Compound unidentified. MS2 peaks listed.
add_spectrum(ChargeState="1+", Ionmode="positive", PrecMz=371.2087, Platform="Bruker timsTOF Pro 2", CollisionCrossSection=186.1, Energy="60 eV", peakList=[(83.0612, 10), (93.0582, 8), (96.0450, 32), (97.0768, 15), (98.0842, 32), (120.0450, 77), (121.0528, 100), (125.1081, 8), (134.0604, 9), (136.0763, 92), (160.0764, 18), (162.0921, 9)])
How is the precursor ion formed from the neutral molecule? [M+H]+. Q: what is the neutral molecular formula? C20H26N4O3. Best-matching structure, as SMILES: COc1ccccc1N1CCC(N2CCN(Cc3cc(C)no3)CC2)C1=O.
